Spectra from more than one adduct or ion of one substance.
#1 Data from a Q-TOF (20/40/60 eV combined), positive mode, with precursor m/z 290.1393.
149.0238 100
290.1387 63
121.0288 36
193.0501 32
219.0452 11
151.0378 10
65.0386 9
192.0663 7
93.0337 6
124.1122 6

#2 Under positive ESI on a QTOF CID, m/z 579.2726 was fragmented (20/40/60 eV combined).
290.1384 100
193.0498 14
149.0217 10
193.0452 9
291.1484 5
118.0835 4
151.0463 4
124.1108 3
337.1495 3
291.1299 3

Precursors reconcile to 289.1320 from 290.1393 as [M+H]+, 289.1327 from 579.2726 as [2M+H]+.
Question: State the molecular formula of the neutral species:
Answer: C16H19NO4
Question: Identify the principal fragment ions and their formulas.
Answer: from the [2M+H]+ precursor, 290.1384 C16H20NO4+, 149.0217 C8H5O3+, 124.1108 C8H14N+
Question: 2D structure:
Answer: O=C(O)c1cccc(C(=O)N2CCOC3CCCCC32)c1
Question: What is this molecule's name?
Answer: 3-(octahydro-2H-1,4-benzoxazine-4-carbonyl)benzoic acid
